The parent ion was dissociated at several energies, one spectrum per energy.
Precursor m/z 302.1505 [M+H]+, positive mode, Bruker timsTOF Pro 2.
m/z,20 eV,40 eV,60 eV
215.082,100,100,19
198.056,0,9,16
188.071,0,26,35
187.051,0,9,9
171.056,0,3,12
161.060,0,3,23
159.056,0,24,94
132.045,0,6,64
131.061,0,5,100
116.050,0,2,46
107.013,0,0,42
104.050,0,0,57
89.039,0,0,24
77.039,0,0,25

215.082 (C12H11N2O2+) dominates at low energy and 131.061 (C8H7N2+) at high energy.
Neutral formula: C16H19N3O3. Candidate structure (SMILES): OC1CCN(Cc2c[nH]nc2-c2ccc3c(c2)OCCO3)C1.
